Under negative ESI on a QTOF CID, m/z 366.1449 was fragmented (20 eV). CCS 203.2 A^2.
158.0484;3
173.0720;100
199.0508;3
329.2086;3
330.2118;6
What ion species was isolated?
[M-H]-
Formulas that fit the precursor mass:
C20H24ClF2NO (+2.0 ppm), C11H20F3N9S (+2.0 ppm), C20H21N3O4 (-2.8 ppm), C14H26ClN3O6 (+3.2 ppm), C18H20F3N3O2 (+3.9 ppm); 74 CHNOPSFCl formulas within 10 ppm
Suggest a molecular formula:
C20H21N3O4
Molecular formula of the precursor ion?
C20H20N3O4-
Annotation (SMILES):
COc1cc(C)c(NC(=O)Cc2nn(C)c(=O)c3ccccc23)cc1OC
